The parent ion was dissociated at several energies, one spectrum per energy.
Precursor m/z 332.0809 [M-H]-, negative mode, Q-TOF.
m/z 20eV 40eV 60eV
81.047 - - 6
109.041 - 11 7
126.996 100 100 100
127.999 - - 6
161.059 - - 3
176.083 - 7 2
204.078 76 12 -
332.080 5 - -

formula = C16H16ClN3O3
smiles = Cc1cc(C(=O)N2CCC(Oc3cccc(Cl)c3)C2)nc(O)n1
